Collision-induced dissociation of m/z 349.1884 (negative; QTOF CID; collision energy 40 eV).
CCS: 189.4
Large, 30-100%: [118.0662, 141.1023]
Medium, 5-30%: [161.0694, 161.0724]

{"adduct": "[M+HCOO]-", "candidate_formulas": "C16H24N4O2 (+0.9 ppm), C15H29ClN2O2 (-5.1 ppm), C11H24F4N4O (+5.2 ppm); 13 CHNOPSFCl formulas within 10 ppm", "formula": "C16H24N4O2", "fragments": "161.0724 C9H9N2O-, 141.1023 C7H13N2O-, 118.0662 C8H8N-", "groups": "urea, benzene ring", "smiles": "CC(NC(=O)NC1CCCCC1)c1ccc(NC(N)=O)cc1"}
